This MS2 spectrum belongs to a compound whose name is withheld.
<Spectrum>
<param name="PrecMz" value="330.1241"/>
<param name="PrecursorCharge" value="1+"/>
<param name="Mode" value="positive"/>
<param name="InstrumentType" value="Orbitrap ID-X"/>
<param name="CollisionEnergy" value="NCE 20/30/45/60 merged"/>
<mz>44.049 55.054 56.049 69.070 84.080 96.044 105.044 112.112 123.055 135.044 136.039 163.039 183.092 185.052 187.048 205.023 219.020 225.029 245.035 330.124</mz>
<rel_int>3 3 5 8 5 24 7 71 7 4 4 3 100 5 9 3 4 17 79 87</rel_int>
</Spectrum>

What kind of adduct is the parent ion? [M+H]+
Determine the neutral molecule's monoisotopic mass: 329.1174
Which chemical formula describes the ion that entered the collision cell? C15H19F3N3S+
List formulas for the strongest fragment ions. 245.035 C10H8F3N2S+; 225.029 C10H7F2N2S+; 219.020 C8H6F3N2S+; 187.048 C8H6F3N2+; 112.112 C7H14N+; 84.080 C5H10N+; 69.070 C5H9+; 56.049 C3H6N+
Annotate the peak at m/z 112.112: C7H14N+
Which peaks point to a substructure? 84.080 = tetrahydropyridinium (piperidine type)
What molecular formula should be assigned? C15H18F3N3S
Groups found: tertiary amine; nitrile; thioether; pyridine; piperidine; trifluoromethyl
Molecular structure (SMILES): Cc1cc(C(F)(F)F)nc(SCCN2CCCCC2)c1C#N
